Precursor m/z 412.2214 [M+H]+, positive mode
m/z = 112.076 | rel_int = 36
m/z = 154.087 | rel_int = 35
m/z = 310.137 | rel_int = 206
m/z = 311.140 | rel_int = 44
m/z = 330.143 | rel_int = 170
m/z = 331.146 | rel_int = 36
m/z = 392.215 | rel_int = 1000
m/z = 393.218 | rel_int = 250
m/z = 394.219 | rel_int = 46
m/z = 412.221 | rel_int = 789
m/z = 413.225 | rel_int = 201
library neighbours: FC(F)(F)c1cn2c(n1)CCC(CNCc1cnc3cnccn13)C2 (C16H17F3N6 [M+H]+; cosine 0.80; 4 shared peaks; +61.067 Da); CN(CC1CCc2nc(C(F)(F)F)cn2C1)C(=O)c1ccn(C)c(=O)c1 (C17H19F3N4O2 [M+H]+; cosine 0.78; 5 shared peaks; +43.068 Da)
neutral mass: 411.2134
candidate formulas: C16H34N3O7P (+1.7 ppm), C21H28F3N3O2 (+1.9 ppm), C21H31F2N3OS (-3.6 ppm), C24H25N7 (-7.3 ppm), C18H32ClF2N3O3 (+10.0 ppm); 75 CHNOPSFCl formulas within 10 ppm
formula: C21H28F3N3O2
fragments: 392.215 C21H28F2N3O2+; 330.143 C15H19F3N3O2+; 310.137 C15H18F2N3O2+; 154.087 C8H12NO2+; 112.076 C6H10NO+
neutral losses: FH (hydrogen fluoride) to 392.215
smiles: C1CN(C(C)=O)CCC1C(=O)Nc1cc(C(F)(F)F)ccc1NC1CCCCC1
instrument: Bruker timsTOF Pro 2
collision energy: 20 eV
ccs: 194.4
